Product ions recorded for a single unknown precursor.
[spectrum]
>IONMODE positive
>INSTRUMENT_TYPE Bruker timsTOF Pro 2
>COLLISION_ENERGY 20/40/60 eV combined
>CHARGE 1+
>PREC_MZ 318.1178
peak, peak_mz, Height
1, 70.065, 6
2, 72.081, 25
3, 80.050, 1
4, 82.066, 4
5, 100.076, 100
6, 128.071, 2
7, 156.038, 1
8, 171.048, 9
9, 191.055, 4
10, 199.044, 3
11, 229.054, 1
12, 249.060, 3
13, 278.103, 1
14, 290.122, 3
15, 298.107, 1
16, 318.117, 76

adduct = [M+H]+
formula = C12H14F3N5O2
smiles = CC1CNCC(c2nc(-c3cn(C)nc3C(F)(F)F)no2)O1
